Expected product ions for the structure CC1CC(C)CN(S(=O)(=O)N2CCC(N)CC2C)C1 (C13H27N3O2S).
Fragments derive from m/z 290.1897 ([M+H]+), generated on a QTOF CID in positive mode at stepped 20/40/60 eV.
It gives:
ProductMz|Relative intensity
177.070|1.00
114.128|0.88
273.164|0.16
112.112|0.12
98.096|0.07
179.067|0.07
290.190|0.06
96.081|0.06
69.070|0.04
123.022|0.04
83.086|0.03
160.044|0.03
205.102|0.03
176.074|0.03
202.079|0.02
Collision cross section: 169.3
